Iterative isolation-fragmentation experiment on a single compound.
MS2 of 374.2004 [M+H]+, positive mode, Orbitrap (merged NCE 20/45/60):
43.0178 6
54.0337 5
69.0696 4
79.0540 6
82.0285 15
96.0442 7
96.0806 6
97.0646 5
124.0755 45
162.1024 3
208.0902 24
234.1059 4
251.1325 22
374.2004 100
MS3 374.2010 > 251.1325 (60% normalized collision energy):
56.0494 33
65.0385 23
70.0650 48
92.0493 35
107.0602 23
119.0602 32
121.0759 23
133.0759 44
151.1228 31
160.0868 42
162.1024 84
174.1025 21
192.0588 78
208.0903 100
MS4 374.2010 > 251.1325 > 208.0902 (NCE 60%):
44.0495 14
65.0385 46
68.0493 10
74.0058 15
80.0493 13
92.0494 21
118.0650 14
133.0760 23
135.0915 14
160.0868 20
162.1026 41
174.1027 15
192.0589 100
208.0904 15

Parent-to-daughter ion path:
C19H28N5OS+ -(C7H9NO)-> C12H19N4S+ -(C2H5N)-> C10H14N3S+
Q: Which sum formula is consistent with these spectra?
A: C19H27N5OS
Q: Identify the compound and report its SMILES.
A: CSc1nc(C2CC2)cc(N2CCN(Cc3ncoc3C(C)C)CC2)n1
